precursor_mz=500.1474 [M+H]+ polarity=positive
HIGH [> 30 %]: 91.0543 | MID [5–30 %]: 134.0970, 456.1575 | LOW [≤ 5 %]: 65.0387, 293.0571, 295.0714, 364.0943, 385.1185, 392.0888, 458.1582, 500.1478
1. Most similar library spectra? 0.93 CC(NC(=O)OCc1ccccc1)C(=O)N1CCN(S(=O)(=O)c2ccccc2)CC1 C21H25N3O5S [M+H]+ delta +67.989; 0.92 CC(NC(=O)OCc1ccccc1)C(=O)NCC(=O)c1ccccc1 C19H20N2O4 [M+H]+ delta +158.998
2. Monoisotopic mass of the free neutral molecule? 499.1389
3. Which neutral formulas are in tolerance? C22H24F3N3O5S (+2.5 ppm), C13H26Cl2F3N9O4 (-7.1 ppm), C14H26ClN9O7S (+7.4 ppm); 380 CHNOPSFCl formulas within 10 ppm
4. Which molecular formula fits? C22H24F3N3O5S
5. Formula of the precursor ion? C22H25F3N3O5S+
6. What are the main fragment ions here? 456.1575 C21H25F3N3O3S+, 134.0970 C9H12N+, 91.0543 C7H7+
7. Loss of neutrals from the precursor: CO2 (carbon dioxide) to 456.1575
8. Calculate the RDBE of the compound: 11
9. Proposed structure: CC(NC(=O)OCc1ccccc1)C(=O)N1CCN(S(=O)(=O)c2cccc(C(F)(F)F)c2)CC1
10. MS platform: Bruker timsTOF Pro 2
11. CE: 20/40/60 eV combined
12. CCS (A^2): 213.8
